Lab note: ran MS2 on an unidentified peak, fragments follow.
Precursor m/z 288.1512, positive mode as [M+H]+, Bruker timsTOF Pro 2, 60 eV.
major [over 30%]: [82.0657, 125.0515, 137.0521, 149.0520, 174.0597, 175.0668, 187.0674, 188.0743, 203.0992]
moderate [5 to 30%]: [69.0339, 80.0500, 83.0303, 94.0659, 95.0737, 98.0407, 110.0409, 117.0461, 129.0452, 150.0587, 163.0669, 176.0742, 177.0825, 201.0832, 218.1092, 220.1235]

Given [M+H]+, one obtains M = 288.1512 - 1.0073 = 287.1439 Da.
Accurate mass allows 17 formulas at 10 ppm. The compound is C16H18FN3O (+1.9 ppm, 9 rings plus double bonds).
Main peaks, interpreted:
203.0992 C12H12FN2+, loss of C4H7NO
187.0674 C11H8FN2+, loss of C5H11NO
175.0668 C10H8FN2+, loss of C6H11NO
137.0521 C7H6FN2+, loss of C9H13NO
82.0657 C5H8N+, loss of C11H11FN2O
Assign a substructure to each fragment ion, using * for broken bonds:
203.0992 *CCC(CC*)c1nc2c(F)cccc2[nH]1
137.0521 *c1nc2c(F)cccc2[nH]1
82.0657 *C1CCN(*)CC1
ID: O=C(C1CC1)N1CCC(c2nc3c(F)cccc3[nH]2)CC1  FORMULA: C16H18FN3O
